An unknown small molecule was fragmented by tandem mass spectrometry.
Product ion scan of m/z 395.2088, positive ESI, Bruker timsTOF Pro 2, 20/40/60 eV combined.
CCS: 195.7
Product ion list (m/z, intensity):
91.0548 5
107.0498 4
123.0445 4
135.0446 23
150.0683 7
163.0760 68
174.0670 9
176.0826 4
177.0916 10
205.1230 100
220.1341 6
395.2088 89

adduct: [M+H]+
neutral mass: 394.2005
precursor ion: C22H27N4O3+
fragments: 205.1230 C13H17O2+, 163.0760 C10H11O2+, 135.0446 C8H7O2+
formula: C22H26N4O3
groups: amide; benzene ring; pyrazole; pyrimidine
smiles: Cc1cc2ncc(C(=O)NC(c3ccc4c(c3)OCCCO4)C(C)C)c(C)n2n1
